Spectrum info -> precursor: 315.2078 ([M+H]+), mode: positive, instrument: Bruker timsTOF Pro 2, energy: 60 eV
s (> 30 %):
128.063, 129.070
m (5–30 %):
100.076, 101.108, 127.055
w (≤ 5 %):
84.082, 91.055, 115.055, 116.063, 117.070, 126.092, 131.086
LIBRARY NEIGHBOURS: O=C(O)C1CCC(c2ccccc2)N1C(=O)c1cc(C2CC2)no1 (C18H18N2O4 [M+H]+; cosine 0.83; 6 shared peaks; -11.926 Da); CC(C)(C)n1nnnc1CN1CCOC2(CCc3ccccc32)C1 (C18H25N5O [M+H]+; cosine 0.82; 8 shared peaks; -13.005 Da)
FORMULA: C19H26N2O2
PRECURSOR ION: C19H27N2O2+
SMILES: c1ccc2c(c1)CC(CC(=O)N1CCCN(C(C)=O)CC1)CC2
NAME: 1-(4-acetyl-1,4-diazepan-1-yl)-2-(1,2,3,4-tetrahydronaphthalen-2-yl)ethan-1-one
